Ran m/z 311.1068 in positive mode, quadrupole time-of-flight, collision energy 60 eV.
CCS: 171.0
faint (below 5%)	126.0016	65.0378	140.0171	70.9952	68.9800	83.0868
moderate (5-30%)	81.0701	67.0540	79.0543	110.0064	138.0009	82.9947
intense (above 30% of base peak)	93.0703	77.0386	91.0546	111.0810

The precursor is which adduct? [M+H]+. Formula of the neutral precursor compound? C14H18N2O4S. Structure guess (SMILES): Cc1sc(CNC(=O)C2OCC3CCCC32)nc1C(=O)O.
